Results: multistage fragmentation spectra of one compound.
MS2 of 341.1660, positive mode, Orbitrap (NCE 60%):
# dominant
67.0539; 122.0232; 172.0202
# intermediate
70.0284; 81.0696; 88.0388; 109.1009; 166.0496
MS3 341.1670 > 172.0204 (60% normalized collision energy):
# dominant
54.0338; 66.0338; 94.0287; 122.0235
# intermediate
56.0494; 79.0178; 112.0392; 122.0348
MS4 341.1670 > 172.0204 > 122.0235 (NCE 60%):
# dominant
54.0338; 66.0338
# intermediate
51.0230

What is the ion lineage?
C17H23F2N2O3+ -(C10H19NO)-> C7H4F2NO2+ -(CF2)-> C6H4NO2+
Q: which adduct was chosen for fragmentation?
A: [M+H]+
Q: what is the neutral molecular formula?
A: C17H22F2N2O3
Q: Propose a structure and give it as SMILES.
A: O=C(c1ccc(OC(F)F)nc1)N1CCOC2(CCCCCC2)C1
